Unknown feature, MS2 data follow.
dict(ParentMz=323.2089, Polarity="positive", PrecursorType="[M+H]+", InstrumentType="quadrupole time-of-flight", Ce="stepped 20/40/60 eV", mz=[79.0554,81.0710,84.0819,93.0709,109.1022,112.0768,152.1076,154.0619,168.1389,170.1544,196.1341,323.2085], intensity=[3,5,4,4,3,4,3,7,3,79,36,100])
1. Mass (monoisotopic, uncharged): 322.2005
2. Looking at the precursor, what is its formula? C16H27N4O3+
3. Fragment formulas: 196.1341 C11H18NO2+; 170.1544 C10H20NO+; 168.1389 C10H18NO+; 154.0619 C6H8N3O2+; 112.0768 C6H10NO+; 93.0709 C7H9+; 84.0819 C5H10N+; 81.0710 C6H9+
4. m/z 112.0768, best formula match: C6H10NO+
5. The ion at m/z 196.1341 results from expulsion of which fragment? C5H9N3O
6. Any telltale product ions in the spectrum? 84.0819 = tetrahydropyridinium (piperidine type)
7. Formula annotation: C16H26N4O3
8. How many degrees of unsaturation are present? 6
9. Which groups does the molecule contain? methoxy, urea, piperidine, pyrazole
10. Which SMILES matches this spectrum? COc1nn(C)cc1NC(=O)N1CCCC(C2CCOCC2)C1
